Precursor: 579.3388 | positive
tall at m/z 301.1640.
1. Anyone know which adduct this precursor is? [2M+Na]+
2. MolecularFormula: C14H22N4O2
3. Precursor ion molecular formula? C28H44N8NaO4+
4. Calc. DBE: 6
5. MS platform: Bruker timsTOF Pro 2
6. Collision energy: 20 eV
7. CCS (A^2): 244.0
